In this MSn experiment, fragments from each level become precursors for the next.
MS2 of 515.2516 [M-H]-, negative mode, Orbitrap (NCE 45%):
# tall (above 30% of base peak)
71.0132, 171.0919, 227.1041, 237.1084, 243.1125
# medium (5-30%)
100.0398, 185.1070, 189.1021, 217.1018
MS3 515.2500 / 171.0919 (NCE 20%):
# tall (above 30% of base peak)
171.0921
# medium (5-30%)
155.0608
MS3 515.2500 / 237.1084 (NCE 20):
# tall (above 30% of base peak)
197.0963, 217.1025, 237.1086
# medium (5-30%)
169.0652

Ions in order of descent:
C29H34F3N2O3-, minus C18H23F3O3 gives C11H11N2-
{"formula": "C29H35F3N2O3", "class": "Benzene and substituted derivatives / Trifluoromethylbenzenes", "name": "Siponimod", "smiles": "CCc1cc(C(C)=NOCc2ccc(C3CCCCC3)c(C(F)(F)F)c2)ccc1CN1CC(C(=O)O)C1"}
